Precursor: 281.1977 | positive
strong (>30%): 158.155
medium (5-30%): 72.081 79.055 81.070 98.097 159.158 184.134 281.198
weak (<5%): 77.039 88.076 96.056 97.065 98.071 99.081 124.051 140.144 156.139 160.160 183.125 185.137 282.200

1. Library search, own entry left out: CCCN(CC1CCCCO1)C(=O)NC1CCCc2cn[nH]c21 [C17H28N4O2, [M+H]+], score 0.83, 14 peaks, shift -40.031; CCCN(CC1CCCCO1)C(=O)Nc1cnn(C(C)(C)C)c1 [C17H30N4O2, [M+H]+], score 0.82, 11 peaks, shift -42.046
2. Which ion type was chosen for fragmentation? [M+H]+
3. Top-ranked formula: C14H24N4O2
4. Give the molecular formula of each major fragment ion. 184.134 C10H18NO2+; 158.155 C9H20NO+; 98.097 C6H12N+; 81.070 C6H9+; 72.081 C4H10N+
5. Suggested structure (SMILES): CCCN(CC1CCCCO1)C(=O)Nc1cnn(C)c1
6. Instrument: Bruker timsTOF Pro 2
7. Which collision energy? 20/40/60 eV combined
8. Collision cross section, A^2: 170.1
